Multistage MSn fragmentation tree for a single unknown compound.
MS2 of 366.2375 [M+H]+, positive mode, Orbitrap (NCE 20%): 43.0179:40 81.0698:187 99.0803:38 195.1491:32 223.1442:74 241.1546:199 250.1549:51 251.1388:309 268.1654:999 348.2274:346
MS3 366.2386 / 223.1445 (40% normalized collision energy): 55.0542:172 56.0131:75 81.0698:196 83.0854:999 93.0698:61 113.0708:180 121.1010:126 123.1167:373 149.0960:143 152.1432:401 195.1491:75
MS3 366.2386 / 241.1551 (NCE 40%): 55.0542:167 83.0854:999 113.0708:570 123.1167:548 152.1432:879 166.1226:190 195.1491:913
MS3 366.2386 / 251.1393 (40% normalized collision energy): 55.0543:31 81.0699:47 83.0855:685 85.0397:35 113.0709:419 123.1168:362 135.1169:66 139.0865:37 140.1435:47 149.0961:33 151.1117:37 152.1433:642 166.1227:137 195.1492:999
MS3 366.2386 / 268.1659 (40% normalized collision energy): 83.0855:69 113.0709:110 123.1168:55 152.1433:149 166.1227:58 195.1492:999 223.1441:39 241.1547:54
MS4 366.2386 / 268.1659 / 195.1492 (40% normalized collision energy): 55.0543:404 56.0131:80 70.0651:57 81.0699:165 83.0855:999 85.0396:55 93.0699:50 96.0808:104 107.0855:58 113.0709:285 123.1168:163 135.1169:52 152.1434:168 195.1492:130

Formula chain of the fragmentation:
C19H32N3O4+, minus C7H13NO2 gives C12H19N2O2+
C19H32N3O4+, minus C7H11NO gives C12H21N2O3+
C19H32N3O4+, minus C6H13NO gives C13H19N2O3+
C19H32N3O4+, minus C6H10O gives C13H22N3O3+, minus C2H3NO2 gives C11H19N2O+
- Determine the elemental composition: C19H31N3O4
- Canonical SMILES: CC1CC(C)(C)CC2(C1)NC(=O)N(CC(=O)NC(C)(CO)C1CC1)C2=O
